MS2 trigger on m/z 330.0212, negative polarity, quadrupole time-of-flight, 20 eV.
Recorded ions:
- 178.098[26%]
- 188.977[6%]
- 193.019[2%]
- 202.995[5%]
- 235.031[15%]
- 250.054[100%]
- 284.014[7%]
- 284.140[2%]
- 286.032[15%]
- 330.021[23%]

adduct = [M-H]-
neutral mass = 331.0281
precursor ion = C13H13ClNO5S-
fragments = 286.032 C12H13ClNO3S-; 284.014 C12H11ClNO3S-; 250.054 C12H12NO3S-; 235.031 C11H9NO3S-; 188.977 C7H6ClO2S-
neutral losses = CO2 (carbon dioxide) to 286.032; CH2O2 (formic acid (or H2O + CO)) to 284.014
formula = C13H14ClNO5S
rdbe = 7
groups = carboxylic acid, amide, benzene ring, aryl chloride
smiles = CS(=O)(=O)c1ccc(Cl)c(C(=O)N(CC(=O)O)C2CC2)c1
